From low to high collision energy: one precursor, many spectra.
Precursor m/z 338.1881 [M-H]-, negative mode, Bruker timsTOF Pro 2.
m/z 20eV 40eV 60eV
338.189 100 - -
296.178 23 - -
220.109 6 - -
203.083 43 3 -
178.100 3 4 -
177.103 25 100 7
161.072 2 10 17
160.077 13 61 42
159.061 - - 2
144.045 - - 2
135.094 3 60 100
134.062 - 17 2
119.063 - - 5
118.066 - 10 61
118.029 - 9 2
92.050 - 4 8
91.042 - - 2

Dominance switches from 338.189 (C20H24N3O2-) to 135.094 (C8H11N2-) across the collision energy range.
formula	C20H25N3O2
name	N-{3-[1-({[1-(4-methylphenyl)ethyl]carbamoyl}amino)ethyl]phenyl}acetamide
smiles	CC(=O)Nc1cccc(C(C)NC(=O)NC(C)c2ccc(C)cc2)c1
